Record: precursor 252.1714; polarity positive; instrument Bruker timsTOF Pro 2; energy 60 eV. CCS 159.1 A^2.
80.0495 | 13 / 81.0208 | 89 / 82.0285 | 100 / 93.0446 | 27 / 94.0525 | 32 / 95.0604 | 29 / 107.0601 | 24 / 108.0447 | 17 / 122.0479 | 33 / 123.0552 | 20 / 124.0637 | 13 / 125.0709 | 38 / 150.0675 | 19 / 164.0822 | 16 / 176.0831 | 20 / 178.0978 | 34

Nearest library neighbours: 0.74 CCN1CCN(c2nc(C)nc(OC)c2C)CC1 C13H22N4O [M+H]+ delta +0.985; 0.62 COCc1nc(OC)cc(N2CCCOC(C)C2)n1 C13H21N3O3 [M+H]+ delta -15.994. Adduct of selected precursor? [M+H]+. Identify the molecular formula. C13H21N3O2. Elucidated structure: CCC1CN(c2nc(C)nc(OC)c2C)CCO1.
